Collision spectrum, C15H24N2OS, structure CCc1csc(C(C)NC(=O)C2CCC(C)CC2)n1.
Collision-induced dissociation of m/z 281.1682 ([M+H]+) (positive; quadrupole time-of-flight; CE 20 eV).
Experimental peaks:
strong (>30%): 281.1686 140.0536
medium (5-30%): 157.0803 97.1023
weak (<5%): 142.1236
